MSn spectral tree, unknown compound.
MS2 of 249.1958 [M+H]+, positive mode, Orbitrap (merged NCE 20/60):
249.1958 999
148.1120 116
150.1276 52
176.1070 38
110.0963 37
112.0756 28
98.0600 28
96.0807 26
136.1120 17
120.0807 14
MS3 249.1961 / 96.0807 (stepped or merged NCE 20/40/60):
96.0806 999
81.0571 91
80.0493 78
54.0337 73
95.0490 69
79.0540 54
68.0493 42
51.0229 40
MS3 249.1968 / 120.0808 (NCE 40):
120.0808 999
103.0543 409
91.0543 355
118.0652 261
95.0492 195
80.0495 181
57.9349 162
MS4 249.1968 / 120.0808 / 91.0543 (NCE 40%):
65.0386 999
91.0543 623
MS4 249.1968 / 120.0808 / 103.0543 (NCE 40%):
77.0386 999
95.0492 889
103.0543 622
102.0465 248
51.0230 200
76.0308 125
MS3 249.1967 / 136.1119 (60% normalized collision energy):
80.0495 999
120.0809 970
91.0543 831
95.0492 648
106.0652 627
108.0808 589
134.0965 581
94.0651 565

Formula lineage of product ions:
C15H25N2O+, minus C9H15NO gives C6H10N+
C15H25N2O+, minus C7H15NO gives C8H10N+, minus CH3N gives C7H7+
C15H25N2O+, minus C7H15NO gives C8H10N+, minus H3N gives C8H7+
C15H25N2O+, minus C6H11NO gives C9H14N+
- Provide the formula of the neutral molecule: C15H24N2O
- What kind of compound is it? Matrine alkaloids
- NP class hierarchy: Alkaloids > Lysine alkaloids
- Annotated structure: O=C1CCCC2C3CCCN4CCCC(CN12)C34
- What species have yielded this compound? Sophora flavescens, Sophora alopecuroides, Sophora tonkinensis, Sophora pachycarpa, among others
